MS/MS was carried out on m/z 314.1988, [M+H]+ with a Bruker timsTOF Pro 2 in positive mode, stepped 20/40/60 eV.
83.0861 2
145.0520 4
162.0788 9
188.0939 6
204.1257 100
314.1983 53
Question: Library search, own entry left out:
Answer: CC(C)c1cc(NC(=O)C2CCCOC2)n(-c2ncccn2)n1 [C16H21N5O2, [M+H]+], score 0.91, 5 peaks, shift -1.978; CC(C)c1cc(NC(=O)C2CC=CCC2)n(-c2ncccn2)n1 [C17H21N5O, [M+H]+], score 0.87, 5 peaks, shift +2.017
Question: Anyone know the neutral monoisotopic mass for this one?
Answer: 313.1903
Question: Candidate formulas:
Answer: C16H28ClN3O (-1.8 ppm), C17H23N5O (+4.0 ppm), C13H29ClFN3O2 (-5.5 ppm), C14H27N5OS (-6.7 ppm), C16H27NO5 (+8.3 ppm); 15 CHNOPSFCl formulas within 10 ppm
Question: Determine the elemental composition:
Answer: C17H23N5O
Question: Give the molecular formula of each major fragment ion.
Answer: 204.1257 C10H14N5+; 188.0939 C9H10N5+; 162.0788 C7H8N5+; 145.0520 C7H5N4+
Question: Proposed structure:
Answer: C1C(C(=O)Nc2cc(C(C)C)nn2-c2ncccn2)CC1(C)C
